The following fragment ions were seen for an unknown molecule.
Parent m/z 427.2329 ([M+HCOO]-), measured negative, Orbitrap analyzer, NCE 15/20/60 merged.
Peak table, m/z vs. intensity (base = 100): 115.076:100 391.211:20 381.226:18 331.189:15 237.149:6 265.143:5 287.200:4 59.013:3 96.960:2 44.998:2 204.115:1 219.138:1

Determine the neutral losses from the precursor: CH2O2 (formic acid from the adduct) to 381.226
Which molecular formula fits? C21H34O6
Does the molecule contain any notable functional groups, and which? ester, alcohol
Deduced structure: CCCCCC(=O)OC1C=C2COC(O)C2(O)C2(C)C(O)CCC(C)(C)C12
